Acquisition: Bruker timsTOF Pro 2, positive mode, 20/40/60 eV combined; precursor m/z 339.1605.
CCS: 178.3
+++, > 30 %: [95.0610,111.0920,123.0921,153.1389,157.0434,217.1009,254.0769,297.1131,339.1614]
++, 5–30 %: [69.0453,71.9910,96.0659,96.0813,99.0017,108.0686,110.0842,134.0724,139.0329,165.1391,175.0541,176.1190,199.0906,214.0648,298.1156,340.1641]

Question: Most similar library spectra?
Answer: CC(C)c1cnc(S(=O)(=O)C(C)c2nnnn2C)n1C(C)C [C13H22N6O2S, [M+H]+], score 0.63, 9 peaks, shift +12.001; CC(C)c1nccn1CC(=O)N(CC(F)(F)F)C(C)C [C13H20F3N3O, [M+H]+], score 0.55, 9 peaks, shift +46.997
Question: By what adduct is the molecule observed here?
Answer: [M+H]+
Question: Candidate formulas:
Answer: C15H28Cl2N2O2 (+1.3 ppm), C8H21F3N6O5 (+2.0 ppm), C14H22N6O2S (+2.2 ppm); 53 CHNOPSFCl formulas within 10 ppm
Question: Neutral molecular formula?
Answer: C14H22N6O2S
Question: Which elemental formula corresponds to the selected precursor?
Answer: C14H23N6O2S+
Question: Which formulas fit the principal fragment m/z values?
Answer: 297.1131 C11H17N6O2S+, 217.1009 C9H17N2O2S+, 157.0434 C6H9N2OS+, 153.1389 C9H17N2+, 139.0329 C6H7N2S+, 111.0920 C6H11N2+, 110.0842 C6H10N2+, 108.0686 C6H8N2+
Question: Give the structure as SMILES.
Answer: CC(C)c1cnc(S(=O)(=O)Cc2nnnn2C2CC2)n1C(C)C
